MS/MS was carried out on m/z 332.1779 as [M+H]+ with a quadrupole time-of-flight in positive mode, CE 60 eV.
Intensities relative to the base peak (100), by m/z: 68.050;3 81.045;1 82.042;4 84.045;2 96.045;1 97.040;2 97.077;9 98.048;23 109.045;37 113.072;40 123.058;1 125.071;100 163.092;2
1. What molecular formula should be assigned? C18H22FN3O2
2. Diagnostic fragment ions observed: 109.045 = fluorobenzyl
3. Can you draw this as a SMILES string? COc1nn(C)cc1CNC(=O)C1(c2ccc(F)cc2)CCCC1
4. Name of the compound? 1-(4-fluorophenyl)-N-[(3-methoxy-1-methyl-1H-pyrazol-4-yl)methyl]cyclopentane-1-carboxamide
